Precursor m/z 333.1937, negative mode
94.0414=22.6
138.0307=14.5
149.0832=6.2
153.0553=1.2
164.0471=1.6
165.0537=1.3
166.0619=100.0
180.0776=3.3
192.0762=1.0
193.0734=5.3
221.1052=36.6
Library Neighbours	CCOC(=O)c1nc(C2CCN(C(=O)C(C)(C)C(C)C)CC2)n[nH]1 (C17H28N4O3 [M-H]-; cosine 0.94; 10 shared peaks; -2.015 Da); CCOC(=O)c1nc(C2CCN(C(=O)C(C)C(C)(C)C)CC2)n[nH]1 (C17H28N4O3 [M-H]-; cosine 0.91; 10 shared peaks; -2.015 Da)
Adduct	[M-H]-
Neutral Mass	334.2005
Formula	C17H26N4O3
Smiles	C=CC(C)(CC)C(=O)N1CCC(c2nc(C(=O)OCC)n[nH]2)CC1
Instrument	Bruker timsTOF Pro 2
Collision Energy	60 eV
Ccs	192.5
